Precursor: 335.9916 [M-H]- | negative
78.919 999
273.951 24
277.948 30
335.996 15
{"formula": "C11H16BrNO4S", "fragments": "78.919 Br-", "diagnostic_ions": "78.919 = bromide", "rdbe": "4", "groups": "alcohol; methoxy; sulfonamide; benzene ring; aryl bromide", "smiles": "COc1cc(C)c(Br)cc1S(=O)(=O)NCC(C)O", "instrument": "Bruker timsTOF Pro 2", "collision_energy": "40 eV", "ccs": "165.4"}
